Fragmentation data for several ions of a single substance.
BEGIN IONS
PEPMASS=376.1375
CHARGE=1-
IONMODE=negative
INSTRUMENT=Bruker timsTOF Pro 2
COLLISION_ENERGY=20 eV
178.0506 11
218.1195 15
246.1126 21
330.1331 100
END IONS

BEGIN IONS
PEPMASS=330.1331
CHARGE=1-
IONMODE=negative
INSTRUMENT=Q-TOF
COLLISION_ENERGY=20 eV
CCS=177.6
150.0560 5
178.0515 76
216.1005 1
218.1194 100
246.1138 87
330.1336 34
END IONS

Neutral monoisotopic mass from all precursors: 331.1393 from 376.1375 as [M+HCOO]-, 331.1404 from 330.1331 as [M-H]-.
{"formula": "C16H20F3NO3", "fragments": "from the [M-H]- precursor, 246.1138 C14H16NO3-, 178.0515 C9H8NO3-, 150.0560 C8H8NO2-", "smiles": "COc1ccc(CNC(=O)CC(F)(F)F)cc1OC1CCCC1"}
